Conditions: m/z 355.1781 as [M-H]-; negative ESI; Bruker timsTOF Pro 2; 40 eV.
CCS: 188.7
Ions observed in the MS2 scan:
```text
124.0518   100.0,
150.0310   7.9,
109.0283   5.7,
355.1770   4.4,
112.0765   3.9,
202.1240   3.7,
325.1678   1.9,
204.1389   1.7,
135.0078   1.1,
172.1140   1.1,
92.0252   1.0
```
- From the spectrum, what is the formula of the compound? C19H24N4O3
- Structure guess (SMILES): COc1nccc(NC(=O)N2CCCC(CO)(Cc3ccccc3)C2)n1
